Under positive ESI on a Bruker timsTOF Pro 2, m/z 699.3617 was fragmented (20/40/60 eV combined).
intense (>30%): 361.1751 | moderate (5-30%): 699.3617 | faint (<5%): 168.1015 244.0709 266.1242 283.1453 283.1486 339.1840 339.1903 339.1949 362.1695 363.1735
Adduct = [2M+Na]+
Neutral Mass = 338.1855
Formula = C18H22N6O
